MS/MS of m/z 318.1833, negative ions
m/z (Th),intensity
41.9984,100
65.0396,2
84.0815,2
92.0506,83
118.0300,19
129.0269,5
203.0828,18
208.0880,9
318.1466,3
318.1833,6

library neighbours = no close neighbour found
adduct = [M-H]-
formula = C17H25N3O3
fragments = 203.0828 C11H11N2O2-, 118.0300 C7H4NO-, 92.0506 C6H6N-, 41.9984 CNO-
diagnostic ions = 41.9984 = cyanate
smiles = CCCNC(=O)c1cccc(NC(=O)N2CCOCC(C)C2)c1
instrument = Orbitrap ID-X, MSn scans merged into one pseudo-MS2
collision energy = stepped or merged NCE 20/30/40/60
